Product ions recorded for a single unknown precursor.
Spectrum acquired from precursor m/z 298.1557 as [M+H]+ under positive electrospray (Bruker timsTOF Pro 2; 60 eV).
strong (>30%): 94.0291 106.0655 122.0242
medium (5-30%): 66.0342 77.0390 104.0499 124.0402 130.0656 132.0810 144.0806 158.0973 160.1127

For [M+H]+ the neutral molecule weighs 298.1557 - 1.0073 = 297.1484.
Considering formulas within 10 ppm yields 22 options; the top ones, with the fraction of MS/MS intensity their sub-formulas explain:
C14H20FN3O3 -1.5 ppm, 100%
C17H19N3O2 +2.3 ppm, 100%
C15H24NO3P -3.2 ppm, 100%
C16H24ClNO2 -3.8 ppm, 92%
C14H23N3O2S -9.0 ppm, 100%
Tie-break: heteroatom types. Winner C17H19N3O2 (+2.3 ppm, RDBE 10); runner-up C14H20FN3O3 needs more element kinds.
Subformula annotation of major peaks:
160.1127 C11H14N+, loss of C6H6N2O2
158.0973 C11H12N+, loss of C6H8N2O2
144.0806 C10H10N+, loss of C7H10N2O2
122.0242 C6H4NO2+, loss of C11H16N2
106.0655 C7H8N+, loss of C10H12N2O2
104.0499 C7H6N+, loss of C10H14N2O2
94.0291 C5H4NO+, loss of C12H16N2O
77.0390 C6H5+, loss of C11H15N3O2; phenyl
66.0342 C4H4N+, loss of C13H16N2O2
Fragmentation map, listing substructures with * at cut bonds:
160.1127 *CC1CCN(c2ccccc2)C1
158.0973 *CC1CCN(c2ccccc2)C1
144.0806 *C1CCN(c2ccccc2)C1
122.0242 *C(=O)c1cccnc1O
The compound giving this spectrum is 2-hydroxy-N-[(1-phenylpyrrolidin-3-yl)methyl]pyridine-3-carboxamide, C17H19N3O2, SMILES O=C(NCC1CCN(c2ccccc2)C1)c1cccnc1O.
